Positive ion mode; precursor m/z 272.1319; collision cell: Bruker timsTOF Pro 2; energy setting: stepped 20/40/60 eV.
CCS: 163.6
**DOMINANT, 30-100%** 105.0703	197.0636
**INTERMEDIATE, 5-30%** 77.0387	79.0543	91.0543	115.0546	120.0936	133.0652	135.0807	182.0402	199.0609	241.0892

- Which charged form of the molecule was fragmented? [M+H]+
- What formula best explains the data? C13H21NO3S
- Suggested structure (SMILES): CCOc1cc(C)c(C(C)C)cc1S(=O)(=O)NC
- Putative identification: 2-ethoxy-N,4-dimethyl-5-(propan-2-yl)benzene-1-sulfonamide
